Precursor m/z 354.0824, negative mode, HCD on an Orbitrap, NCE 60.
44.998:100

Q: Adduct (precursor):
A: [M+HCOO]-
Q: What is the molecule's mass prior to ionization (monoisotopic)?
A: 309.0837
Q: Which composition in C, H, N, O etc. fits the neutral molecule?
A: C13H10F3N5O
Q: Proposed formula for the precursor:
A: C14H11F3N5O3-
Q: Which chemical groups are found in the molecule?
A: benzene ring; pyrimidine; trifluoromethyl
Q: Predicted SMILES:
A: c1cc(C(F)(F)F)ccc1Cn1cnc2c(nnn2C)c1=O
